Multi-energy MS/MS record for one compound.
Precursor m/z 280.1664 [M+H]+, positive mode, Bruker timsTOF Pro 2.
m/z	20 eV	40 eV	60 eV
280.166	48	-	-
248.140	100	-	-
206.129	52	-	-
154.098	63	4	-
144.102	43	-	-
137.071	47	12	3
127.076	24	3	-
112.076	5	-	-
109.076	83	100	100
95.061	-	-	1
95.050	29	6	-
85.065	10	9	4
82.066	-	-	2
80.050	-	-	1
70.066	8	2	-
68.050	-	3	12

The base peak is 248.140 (C13H18N3O2+) when the collision energy is low and 109.076 (C6H9N2+) when it is high.
Main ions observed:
248.140 C13H18N3O2+, 206.129 C11H16N3O+, 154.098 C7H12N3O+, 144.102 C7H14NO2+, 137.071 C7H9N2O+, 127.076 C7H11O2+, 109.076 C6H9N2+, 95.050 C6H7O+
Formula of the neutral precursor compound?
C14H21N3O3
Structure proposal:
COC(=O)CC1(NC(=O)Cc2c(C)n[nH]c2C)CCC1
